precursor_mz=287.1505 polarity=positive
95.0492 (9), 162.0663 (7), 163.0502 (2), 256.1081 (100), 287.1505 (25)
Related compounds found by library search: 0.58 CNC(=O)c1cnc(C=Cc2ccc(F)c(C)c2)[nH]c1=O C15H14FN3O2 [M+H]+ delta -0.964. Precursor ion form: [M+H]+. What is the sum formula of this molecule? C15H18N4O2. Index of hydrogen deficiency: 9. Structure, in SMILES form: CNC(=O)C1CCCC1NC(=O)c1ccc2[nH]ccc2n1. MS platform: Orbitrap ID-X. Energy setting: NCE 15%.
